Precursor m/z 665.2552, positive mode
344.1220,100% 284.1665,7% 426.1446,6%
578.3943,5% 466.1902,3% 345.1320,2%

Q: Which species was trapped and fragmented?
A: [2M+Na]+
Q: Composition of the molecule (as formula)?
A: C15H19N3O5
Q: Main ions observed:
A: 344.1220 C15H19N3NaO5+
Q: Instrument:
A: Bruker timsTOF Pro 2
Q: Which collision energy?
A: 40 eV
Q: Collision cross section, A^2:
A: 245.0
